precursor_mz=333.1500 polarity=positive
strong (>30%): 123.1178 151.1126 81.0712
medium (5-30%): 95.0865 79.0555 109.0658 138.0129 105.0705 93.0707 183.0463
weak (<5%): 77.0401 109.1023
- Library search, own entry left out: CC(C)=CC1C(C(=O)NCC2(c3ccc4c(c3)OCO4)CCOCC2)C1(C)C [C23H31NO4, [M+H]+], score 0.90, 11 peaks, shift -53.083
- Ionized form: [M+H]+
- What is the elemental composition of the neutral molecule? C15H20N6OS
- What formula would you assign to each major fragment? 151.1126 C10H15O+, 123.1178 C9H15+, 109.0658 C7H9O+, 105.0705 C8H9+, 95.0865 C7H11+, 93.0707 C7H9+, 81.0712 C6H9+, 79.0555 C6H7+
- What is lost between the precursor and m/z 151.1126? C5H6N6S
- Please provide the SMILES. CC(C)=CC1C(C(=O)NCc2nc(-c3nn[nH]n3)cs2)C1(C)C
- Instrument: Bruker timsTOF Pro 2
- CE: stepped 20/40/60 eV
- Collision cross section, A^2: 185.8
